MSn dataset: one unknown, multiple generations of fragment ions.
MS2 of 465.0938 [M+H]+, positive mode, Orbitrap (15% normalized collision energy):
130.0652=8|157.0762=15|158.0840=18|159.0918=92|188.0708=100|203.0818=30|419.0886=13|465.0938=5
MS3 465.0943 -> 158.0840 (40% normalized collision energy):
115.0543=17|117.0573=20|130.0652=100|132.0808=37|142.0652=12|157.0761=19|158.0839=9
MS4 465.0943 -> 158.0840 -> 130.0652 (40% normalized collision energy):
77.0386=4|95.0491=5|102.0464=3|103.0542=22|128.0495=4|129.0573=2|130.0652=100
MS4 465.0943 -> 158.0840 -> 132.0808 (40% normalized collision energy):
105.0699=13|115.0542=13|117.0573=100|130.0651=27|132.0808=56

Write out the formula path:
C24H21N2O4S2+ -(C14H11O4S2)-> C10H10N2+ -(CH2N)-> C9H8N+
C24H21N2O4S2+ -(C14H11O4S2)-> C10H10N2+ -(CN)-> C9H10N+
Formula	C24H20N2O4S2
Class	Organic acids and derivatives > Carboxylic acids and derivatives > Amino acids, peptides, and analogues
Smiles	OC(=O)C(Cc1c[nH]c2ccccc12)NS(=O)(=O)c1ccc(C#Cc2ccc(C)cc2)s1
